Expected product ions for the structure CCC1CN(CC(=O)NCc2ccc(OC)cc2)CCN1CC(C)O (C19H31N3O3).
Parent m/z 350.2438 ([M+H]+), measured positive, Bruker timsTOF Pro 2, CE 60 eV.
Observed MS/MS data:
tall (above 30% of base peak): 121.065 [C8H9O+]
medium (5-30%): 77.039 [C6H5+], 78.046 [C6H6+], 91.054 [C7H7+], 111.092 [C6H11N2+]
short (below 5%): 70.065 [C4H8N+], 82.065 [C5H8N+], 84.081 [C5H10N+], 100.076 [C5H10NO+], 106.042, 125.108 [C7H13N2+], 156.126 [C8H16N2O+]
Ion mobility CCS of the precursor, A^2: 187.3
